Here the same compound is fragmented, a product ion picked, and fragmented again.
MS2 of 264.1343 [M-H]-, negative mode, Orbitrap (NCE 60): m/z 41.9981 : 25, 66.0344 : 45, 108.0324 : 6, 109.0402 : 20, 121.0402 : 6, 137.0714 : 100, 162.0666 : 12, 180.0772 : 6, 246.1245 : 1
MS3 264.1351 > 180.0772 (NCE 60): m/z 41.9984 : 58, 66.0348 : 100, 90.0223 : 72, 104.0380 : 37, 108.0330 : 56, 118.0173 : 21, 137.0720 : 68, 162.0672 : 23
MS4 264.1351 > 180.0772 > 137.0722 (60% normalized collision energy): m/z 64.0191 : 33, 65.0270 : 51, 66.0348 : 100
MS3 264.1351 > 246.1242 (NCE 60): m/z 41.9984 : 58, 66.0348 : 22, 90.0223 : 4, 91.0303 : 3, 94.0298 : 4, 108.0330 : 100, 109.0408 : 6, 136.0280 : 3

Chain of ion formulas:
C13H18N3O3- -(C5H8O)-> C8H10N3O2- -(CHNO)-> C7H9N2O-
C13H18N3O3- -(H2O)-> C13H16N3O2-
1. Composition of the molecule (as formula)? C13H19N3O3
2. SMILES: CN(CC1(O)CCCC1)C(=O)c1cc(C(N)=O)c[nH]1
